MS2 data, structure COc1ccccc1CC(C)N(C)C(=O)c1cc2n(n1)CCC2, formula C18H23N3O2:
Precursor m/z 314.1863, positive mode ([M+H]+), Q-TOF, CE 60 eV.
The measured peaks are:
77.039[10][C6H5+] 91.055[100][C7H7+] 93.070[5][C7H9+] 115.055[7][C9H7+] 119.049[3][C8H7O+] 121.065[55][C8H9O+] 134.073[3][C7H8N3+] 135.056[78][C7H7N2O+]
